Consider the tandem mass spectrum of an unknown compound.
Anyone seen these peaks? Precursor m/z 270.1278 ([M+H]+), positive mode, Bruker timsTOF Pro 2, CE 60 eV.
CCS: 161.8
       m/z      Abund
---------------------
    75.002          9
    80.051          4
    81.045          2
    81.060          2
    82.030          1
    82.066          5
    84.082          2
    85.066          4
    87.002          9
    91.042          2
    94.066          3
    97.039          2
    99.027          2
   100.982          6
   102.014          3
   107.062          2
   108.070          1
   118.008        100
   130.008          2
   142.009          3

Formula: C12H19N3O2S
Smiles: O=c1[nH]nc(SC2CCCC2)n1CC1CCCO1
